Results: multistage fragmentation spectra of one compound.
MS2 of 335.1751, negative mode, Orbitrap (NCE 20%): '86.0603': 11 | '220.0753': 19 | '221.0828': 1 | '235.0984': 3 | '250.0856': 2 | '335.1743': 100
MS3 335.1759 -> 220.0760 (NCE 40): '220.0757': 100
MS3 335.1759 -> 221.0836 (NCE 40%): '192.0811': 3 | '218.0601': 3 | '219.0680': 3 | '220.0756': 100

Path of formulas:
C21H23N2O2- -(C6H13NO)-> C15H10NO-
C21H23N2O2- -(C6H12NO)-> C15H11NO-
Adduct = [M-H]-
Formula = C21H24N2O2
Smiles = COc1ccc(C(CNC(=O)C(C)C)c2c[nH]c3ccccc23)cc1
